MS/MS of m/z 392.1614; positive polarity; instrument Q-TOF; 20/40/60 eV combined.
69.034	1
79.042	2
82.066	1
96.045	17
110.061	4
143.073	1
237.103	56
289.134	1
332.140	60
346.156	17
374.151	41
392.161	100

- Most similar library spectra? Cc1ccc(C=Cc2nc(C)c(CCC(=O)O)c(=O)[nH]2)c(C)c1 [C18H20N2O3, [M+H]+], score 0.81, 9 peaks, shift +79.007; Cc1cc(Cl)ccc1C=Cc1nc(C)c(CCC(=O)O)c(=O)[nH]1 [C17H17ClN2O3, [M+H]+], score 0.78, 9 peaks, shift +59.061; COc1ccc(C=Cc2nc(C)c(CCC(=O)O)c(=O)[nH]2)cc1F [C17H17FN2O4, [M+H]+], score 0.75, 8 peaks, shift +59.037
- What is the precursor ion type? [M+H]+
- What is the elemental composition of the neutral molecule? C22H21N3O4
- Annotate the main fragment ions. 374.151 C22H20N3O3+; 346.156 C21H20N3O2+; 332.140 C20H18N3O2+; 237.103 C15H13N2O+; 96.045 C5H6NO+
- In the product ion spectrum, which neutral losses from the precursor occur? H2O (water) to 374.151, CH2O2 (formic acid (or H2O + CO)) to 346.156, C2H4O2 (acetic acid) to 332.140
- Structure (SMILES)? c1(C=Cc2nc(C)c(CCC(=O)O)c(=O)[nH]2)ccc(Oc2cccnc2)c(C)c1
